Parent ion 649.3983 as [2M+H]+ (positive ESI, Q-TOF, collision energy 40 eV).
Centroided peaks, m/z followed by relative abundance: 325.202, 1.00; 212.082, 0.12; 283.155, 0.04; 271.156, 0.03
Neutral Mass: 324.1950
Formula: C19H24N4O
Rdbe: 10
Smiles: CC(C)N(C(=O)c1ccc(-c2nc(C3CC3)n[nH]2)cc1)C1CCC1
